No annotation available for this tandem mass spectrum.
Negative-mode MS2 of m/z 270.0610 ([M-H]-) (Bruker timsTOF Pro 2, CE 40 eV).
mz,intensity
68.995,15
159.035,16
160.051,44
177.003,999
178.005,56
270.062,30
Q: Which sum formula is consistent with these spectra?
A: C10H8F3N5O
Q: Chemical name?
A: 6-methyl-N-[5-(trifluoromethyl)-4H-1,2,4-triazol-3-yl]pyridine-3-carboxamide
Q: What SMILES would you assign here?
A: Cc1ccc(C(=O)Nc2nnc(C(F)(F)F)[nH]2)cn1
